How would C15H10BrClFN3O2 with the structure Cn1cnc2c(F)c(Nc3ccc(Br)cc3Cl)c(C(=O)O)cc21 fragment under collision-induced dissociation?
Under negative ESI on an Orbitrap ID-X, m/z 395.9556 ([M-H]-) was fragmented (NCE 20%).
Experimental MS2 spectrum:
{"peaks": [[78.9180, 21], [316.9348, 10], [331.9579, 100], [351.9650, 7, "C14H9BrClFN3-"], [395.9543, 9, "C15H9BrClFN3O2-"]]}
